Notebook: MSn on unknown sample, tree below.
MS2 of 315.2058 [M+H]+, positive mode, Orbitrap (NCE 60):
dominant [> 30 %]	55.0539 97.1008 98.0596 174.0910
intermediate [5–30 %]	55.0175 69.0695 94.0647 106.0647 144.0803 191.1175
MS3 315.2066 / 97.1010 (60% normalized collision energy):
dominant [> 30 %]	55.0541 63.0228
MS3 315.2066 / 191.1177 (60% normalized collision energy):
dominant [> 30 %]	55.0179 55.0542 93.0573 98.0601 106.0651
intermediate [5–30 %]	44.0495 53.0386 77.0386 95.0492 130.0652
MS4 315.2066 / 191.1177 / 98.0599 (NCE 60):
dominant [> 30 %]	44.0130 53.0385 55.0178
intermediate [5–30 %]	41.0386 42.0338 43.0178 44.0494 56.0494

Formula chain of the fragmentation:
C19H27N2O2+, minus C12H14N2O2 gives C7H13+
C19H27N2O2+, minus C8H12O gives C11H15N2O+, minus C6H7N gives C5H8NO+
{"formula": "C19H26N2O2", "smiles": "O=C(CC1CCCCC1)NCC1CC(=O)N(c2ccccc2)C1"}
